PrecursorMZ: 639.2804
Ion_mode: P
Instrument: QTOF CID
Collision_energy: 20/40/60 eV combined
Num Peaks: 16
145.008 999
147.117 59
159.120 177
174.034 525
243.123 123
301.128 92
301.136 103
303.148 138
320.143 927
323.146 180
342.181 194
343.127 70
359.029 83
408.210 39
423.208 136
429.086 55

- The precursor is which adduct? [2M+H]+
- Which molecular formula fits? C16H21N3O2S
- Annotate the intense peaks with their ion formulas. 320.143 C16H22N3O2S+; 147.117 C11H15+; 145.008 C4H5N2O2S+
- Index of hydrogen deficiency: 8
- 2D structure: CC1(C)C(c2ccccc2)CCN1S(=O)(=O)c1cnn(C)c1
